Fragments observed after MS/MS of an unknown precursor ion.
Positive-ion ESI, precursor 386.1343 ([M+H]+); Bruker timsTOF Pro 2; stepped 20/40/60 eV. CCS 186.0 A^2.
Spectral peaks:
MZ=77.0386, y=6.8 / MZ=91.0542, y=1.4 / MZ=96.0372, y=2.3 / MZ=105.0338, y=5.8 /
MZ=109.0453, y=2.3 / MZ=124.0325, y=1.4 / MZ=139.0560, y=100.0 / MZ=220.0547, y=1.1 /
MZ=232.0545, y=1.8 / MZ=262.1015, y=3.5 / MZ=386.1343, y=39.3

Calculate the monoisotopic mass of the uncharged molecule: 385.1260
Top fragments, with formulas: 139.0560 C8H8FO+; 105.0338 C7H5O+; 77.0386 C6H5+
Fragment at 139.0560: C8H8FO+
Key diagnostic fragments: 109.0453 = fluorobenzyl, 77.0386 = phenyl
Predicted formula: C20H20FN3O2S
Q: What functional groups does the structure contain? methoxy; thioether; benzene ring; aryl fluoride
Translate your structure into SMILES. C=CCn1c(SCc2ccc(OC)c(F)c2)nnc1-c1ccccc1OC
